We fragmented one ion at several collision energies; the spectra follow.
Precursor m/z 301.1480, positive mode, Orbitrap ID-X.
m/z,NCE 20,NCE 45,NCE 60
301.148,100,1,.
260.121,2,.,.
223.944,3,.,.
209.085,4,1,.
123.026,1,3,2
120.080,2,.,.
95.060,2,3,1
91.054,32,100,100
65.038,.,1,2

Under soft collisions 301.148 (C16H21N4S+) leads; under hard collisions 91.054 (C7H7+) leads.
Ionization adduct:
[M+H]+
Peak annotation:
91.054 C7H7+
Give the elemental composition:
C16H20N4S
Write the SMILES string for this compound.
N1(Cc2ccccc2)CC2CN(c3nc(C)ns3)CC2C1
